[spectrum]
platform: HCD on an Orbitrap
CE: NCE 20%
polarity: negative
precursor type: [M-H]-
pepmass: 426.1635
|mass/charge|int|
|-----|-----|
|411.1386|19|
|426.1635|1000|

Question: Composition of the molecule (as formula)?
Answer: C23H23F2N3O3
Question: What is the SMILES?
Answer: COc1cc2nc(C(=O)N3CCCCC3)cc(Nc3ccc(F)c(F)c3)c2cc1OC
Question: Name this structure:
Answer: N-(3,4-DIFLUOROPHENYL)-6,7-DIMETHOXY-2-(PIPERIDINE-1-CARBONYL)QUINOLIN-4-AMINE
